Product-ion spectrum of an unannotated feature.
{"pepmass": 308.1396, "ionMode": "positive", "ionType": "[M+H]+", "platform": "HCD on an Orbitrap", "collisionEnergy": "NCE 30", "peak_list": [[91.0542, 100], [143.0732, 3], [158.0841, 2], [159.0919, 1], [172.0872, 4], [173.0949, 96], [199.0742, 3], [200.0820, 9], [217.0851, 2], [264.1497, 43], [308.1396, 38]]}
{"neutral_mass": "307.1321", "precursor_ion": "C18H18N3O2+", "fragments": "264.1497 C17H18N3+, 200.0820 C11H10N3O+, 173.0949 C10H11N3+, 172.0872 C10H10N3+, 91.0542 C7H7+", "neutral_losses": "CO2 (carbon dioxide) to 264.1497", "diagnostic_ions": "91.0542 = benzyl/tropylium", "formula": "C18H17N3O2", "rdbe": "12", "groups": "aniline nitrogen; carbamate; benzene ring; pyridine", "smiles": "Cc1cc(NNC(=O)OCc2ccccc2)c2ccccc2n1", "name": "benzyl 2-(2-methyl-4-quinolinyl)hydrazinecarboxylate"}
